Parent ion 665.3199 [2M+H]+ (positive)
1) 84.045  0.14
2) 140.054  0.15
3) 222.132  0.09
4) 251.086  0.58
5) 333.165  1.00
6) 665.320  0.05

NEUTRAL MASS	332.1558
FORMULA	C18H24N2O2S
NAME	(2R)-N-[4-(cyclohexylsulfanyl)-2-methylphenyl]-5-oxopyrrolidine-2-carboxamide
SMILES	Cc1cc(SC2CCCCC2)ccc1NC(=O)C1CCC(=O)N1
INSTRUMENT	Bruker timsTOF Pro 2
COLLISION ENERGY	20/40/60 eV combined
CCS	261.9
